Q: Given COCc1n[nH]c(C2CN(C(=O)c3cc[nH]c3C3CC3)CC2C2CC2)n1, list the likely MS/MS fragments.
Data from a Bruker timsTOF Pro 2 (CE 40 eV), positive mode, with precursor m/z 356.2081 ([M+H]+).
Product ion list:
+++ over 30%: 106.066	134.061	223.156
++ 5 to 30%: 79.055	162.103	163.124	191.130	194.129
+ up to 5%: 77.039	110.097	122.097	133.077
Ion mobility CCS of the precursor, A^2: 189.3
